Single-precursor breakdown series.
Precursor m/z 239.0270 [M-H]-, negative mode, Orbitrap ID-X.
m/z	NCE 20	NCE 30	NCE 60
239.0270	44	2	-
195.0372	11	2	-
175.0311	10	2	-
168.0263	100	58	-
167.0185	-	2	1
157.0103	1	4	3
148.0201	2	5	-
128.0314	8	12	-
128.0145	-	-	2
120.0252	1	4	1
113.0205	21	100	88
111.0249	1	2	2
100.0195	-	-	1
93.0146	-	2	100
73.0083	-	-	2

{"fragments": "195.0372 C9H5F2N2O-, 175.0311 C9H4FN2O-, 113.0205 C6H3F2-, 93.0146 C6H2F-", "formula": "C10H6F2N2O3", "smiles": "O=C(O)c1nn(-c2ccc(F)cc2F)cc1O"}
